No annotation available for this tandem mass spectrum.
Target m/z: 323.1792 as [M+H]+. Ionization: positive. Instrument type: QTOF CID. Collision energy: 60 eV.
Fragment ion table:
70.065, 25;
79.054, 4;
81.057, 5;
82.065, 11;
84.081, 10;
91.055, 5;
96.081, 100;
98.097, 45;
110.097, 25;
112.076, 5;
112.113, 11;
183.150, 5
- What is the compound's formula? C17H26N2O2S
- Structure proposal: CSc1ccc(OC(C)C(=O)NCC2CCCN(C)C2)cc1
- Common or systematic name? N-[(1-methylpiperidin-3-yl)methyl]-2-[4-(methylsulfanyl)phenoxy]propanamide
